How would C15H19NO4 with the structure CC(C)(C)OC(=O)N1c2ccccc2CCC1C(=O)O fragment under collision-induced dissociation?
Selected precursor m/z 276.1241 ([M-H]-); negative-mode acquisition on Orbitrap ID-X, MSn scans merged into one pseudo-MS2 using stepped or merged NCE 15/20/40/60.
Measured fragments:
> {52.019, 34} C3H2N-
> {57.034, 55} C3H5O-
> {73.066, 60} C4H9O-
> {128.051, 35} C9H6N-
> {130.066, 51} C9H8N-
> {158.061, 8} C10H8NO-
> {176.072, 100} C10H10NO2-
> {202.050, 10} C11H8NO3-
